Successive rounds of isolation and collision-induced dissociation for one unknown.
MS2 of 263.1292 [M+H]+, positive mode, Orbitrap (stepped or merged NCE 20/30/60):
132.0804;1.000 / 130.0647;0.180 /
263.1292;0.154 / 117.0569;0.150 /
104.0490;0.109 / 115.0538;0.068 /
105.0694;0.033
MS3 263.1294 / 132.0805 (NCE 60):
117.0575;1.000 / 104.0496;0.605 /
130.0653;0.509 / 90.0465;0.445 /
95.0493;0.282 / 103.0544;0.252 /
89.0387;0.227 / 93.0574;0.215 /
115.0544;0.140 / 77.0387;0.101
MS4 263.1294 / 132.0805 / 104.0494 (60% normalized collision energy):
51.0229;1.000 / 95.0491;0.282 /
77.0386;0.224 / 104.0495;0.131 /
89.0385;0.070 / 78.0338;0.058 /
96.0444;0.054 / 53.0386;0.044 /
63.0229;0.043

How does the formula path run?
C16H15N4+, minus C7H5N3 gives C9H10N+, minus C2H4 gives C7H6N+
What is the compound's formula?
C16H14N4
2D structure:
N#Cc1cccc(N2CCC=C(c3ccncc3)C2)n1
